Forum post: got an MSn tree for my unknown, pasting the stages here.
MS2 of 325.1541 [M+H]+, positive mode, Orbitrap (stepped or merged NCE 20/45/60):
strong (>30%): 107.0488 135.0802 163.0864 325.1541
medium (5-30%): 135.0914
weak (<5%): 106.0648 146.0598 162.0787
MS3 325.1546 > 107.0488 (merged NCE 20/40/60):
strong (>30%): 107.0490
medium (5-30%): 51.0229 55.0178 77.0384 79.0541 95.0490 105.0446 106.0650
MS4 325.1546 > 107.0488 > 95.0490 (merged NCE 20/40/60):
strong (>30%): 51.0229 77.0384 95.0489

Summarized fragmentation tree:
C19H21N2O3+ -(C12H14N2O2)-> C7H7O+ -(C)-> C6H7O+
{"formula": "C19H20N2O3", "smiles": "CCOc1ccc(CC(=O)Nc2ccc3c(c2)CC(=O)N3C)cc1"}
